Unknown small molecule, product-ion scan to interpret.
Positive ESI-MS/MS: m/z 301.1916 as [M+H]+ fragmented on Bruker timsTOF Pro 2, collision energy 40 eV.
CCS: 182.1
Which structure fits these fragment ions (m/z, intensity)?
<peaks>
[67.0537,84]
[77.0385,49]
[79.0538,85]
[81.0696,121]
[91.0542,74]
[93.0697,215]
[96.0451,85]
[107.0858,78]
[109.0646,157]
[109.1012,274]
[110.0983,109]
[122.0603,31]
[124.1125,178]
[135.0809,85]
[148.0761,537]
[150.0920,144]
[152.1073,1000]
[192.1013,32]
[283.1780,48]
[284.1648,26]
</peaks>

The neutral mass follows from [M+H]+ as 301.1916 - 1.0073 = 300.1843 Da.
17 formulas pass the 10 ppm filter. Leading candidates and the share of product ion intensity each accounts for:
C18H24N2O2 +1.8 ppm, 95%
C15H25FN2O3 -2.0 ppm, 79%
C13H25ClN6 +4.7 ppm, 59%
C11H21FN8O +7.0 ppm, 95%
C15H28N2O2S -9.4 ppm, 78%
Result: C18H24N2O2 (+1.8 ppm, RDBE 8). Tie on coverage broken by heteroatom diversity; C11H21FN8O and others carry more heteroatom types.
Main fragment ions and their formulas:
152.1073 C9H14NO+, loss of C9H11NO
150.0920 C9H12NO+, loss of C9H13NO
148.0761 C9H10NO+, loss of C9H15NO
124.1125 C8H14N+, loss of C10H11NO2
109.1012 C8H13+, loss of C10H12N2O2
109.0646 C7H9O+, loss of C11H16N2O
93.0697 C7H9+, loss of C11H16N2O2
Matched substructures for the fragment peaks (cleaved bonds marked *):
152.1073 *C(=O)CC1CC2CCC(C1)N2
148.0761 *Nc1ccc2c(c1)CCCO2
124.1125 *CC1CC2CCC(C1)N2
Verdict: O=C(CC1CC2CCC(C1)N2)Nc1ccc2c(c1)CCCO2 (formula C18H24N2O2).
